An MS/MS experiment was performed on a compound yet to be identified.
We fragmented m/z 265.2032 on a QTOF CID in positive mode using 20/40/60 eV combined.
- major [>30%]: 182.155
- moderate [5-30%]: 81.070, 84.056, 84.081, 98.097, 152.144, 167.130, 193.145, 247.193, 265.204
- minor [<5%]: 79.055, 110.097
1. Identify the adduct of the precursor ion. [M+H]+
2. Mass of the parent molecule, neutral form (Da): 264.1950
3. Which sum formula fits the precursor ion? C14H25N4O+
4. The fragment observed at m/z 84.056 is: C3H6N3+
5. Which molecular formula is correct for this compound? C14H24N4O
6. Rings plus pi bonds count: 5
7. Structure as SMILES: Cn1ncnc1CN1CC(C)(C)OC2(CCCC2)C1
